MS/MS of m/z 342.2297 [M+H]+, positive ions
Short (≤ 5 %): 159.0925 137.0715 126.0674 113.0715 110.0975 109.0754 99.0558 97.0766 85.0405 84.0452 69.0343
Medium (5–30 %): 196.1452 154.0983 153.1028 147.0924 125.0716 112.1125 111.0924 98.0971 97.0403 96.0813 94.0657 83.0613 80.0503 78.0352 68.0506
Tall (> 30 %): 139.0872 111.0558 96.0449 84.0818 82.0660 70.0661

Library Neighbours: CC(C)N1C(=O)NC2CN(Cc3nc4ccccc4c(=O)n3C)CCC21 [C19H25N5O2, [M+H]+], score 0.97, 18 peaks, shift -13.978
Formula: C19H27N5O
Precursor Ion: C19H28N5O+
Fragments: 147.0924 C9H11N2+; 139.0872 C7H11N2O+; 111.0558 C5H7N2O+; 96.0449 C5H6NO+; 84.0818 C5H10N+; 83.0613 C4H7N2+; 82.0660 C5H8N+; 70.0661 C4H8N+
Smiles: n1c(CCN2CCC3C(C2)NC(=O)N3C(C)C)n(C)c2ccccc12
Instrument: Bruker timsTOF Pro 2
Collision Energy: 60 eV
Ccs: 177.8
